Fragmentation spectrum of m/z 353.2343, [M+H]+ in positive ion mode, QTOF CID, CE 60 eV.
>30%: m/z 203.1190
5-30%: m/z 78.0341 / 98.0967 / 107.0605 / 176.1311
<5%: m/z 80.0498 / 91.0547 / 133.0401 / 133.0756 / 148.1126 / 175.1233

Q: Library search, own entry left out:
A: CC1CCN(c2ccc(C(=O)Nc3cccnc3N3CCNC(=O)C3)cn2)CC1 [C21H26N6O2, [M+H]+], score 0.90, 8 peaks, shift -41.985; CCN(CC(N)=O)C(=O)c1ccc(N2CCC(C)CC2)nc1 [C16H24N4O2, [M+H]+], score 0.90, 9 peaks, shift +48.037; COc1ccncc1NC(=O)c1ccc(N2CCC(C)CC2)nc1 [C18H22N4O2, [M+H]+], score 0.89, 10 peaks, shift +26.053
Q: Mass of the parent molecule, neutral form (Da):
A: 352.2263
Q: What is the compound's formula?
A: C21H28N4O
Q: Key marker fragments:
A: 91.0547 = benzyl/tropylium
Q: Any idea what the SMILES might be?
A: CNCc1ccc(CNC(=O)c2ccc(N3CCC(C)CC3)nc2)cc1
